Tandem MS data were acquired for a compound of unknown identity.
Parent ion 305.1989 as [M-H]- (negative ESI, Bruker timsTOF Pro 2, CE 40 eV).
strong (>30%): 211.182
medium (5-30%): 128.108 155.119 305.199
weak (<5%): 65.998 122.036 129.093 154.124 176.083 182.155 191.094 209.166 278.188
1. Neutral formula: C16H26N4O2
2. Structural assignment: CC(C(=O)NC1CCN(C(=O)c2cn[nH]c2)CC1)C(C)(C)C
